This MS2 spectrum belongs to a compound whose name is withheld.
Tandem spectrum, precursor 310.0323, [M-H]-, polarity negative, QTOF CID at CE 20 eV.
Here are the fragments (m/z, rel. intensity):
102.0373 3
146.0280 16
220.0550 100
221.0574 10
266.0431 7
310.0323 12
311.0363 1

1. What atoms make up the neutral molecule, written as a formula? C12H13N3O3S2
2. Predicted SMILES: O=C(Cc1cn2ccsc2n1)NC1(C(=O)O)CCSC1
